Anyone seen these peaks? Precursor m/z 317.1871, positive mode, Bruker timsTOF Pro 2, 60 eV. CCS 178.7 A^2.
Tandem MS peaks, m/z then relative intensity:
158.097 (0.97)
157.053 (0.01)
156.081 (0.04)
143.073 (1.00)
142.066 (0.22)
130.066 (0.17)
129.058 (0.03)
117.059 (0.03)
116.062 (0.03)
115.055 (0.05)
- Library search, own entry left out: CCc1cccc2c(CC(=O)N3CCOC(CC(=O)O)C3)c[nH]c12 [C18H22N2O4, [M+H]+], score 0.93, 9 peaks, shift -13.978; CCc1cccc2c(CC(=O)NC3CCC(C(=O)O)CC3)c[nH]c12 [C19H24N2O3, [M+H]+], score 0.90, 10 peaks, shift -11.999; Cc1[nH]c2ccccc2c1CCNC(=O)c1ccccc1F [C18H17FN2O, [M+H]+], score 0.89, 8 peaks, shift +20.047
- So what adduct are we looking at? [M+H]+
- Computed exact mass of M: 316.1787
- Formulas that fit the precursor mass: C18H24N2O3 (+3.6 ppm), C12H26F2N2O5 (-3.7 ppm), C23H24O (-9.1 ppm); 25 CHNOPSFCl formulas within 10 ppm
- Formula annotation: C18H24N2O3
- Elemental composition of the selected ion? C18H25N2O3+
- Any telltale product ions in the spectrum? 130.066 = indolylmethyl (quinolinium)
- Structure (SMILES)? c12cccc(CC)c1[nH]cc2CC(=O)N(CC)CC(C)C(=O)O
